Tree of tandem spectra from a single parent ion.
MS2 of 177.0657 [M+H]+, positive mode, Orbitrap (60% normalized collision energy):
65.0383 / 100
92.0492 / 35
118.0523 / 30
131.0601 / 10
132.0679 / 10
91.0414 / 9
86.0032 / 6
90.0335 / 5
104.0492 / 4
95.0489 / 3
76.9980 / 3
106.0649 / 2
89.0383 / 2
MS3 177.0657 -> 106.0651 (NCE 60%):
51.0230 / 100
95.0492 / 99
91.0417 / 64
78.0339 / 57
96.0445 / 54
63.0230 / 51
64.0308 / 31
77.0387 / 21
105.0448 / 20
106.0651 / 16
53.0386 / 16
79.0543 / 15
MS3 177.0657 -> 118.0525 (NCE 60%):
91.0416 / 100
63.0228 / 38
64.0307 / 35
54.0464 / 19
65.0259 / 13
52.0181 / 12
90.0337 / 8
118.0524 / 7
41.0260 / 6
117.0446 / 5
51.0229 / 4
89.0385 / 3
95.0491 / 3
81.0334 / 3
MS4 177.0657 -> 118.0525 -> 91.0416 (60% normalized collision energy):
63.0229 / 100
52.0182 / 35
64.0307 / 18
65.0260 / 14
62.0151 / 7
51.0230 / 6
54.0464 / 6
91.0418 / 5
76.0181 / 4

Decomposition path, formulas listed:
C9H9N2O2+ -(C2H3O2)-> C7H6N2+ -(CHN)-> C6H5N+
formula	C9H8N2O2
smiles	Cn1nc2ccccc2c1C(=O)O
